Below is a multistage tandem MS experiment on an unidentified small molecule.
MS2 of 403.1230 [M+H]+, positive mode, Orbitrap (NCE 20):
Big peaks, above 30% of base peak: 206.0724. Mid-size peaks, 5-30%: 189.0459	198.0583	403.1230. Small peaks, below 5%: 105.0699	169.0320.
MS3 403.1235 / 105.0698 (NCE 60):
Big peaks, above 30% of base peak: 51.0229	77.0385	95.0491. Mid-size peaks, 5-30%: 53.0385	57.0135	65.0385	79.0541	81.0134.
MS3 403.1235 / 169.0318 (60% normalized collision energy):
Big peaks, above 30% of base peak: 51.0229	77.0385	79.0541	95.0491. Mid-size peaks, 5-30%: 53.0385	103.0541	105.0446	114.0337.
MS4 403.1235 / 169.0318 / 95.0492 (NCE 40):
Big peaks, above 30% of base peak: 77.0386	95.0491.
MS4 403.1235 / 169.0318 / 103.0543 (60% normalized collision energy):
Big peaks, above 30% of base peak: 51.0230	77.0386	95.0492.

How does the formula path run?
C19H20FN4O3S+, minus C11H11FN4O3S gives C8H9+
C19H20FN4O3S+, minus C11H11FN4O gives C8H9O2S+, minus H2O2S gives C8H7+
1. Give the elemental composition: C19H19FN4O3S
2. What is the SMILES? CNS(=O)(=O)c1cccc(C(C)NC(=O)c2cn[nH]c2-c2ccccc2F)c1
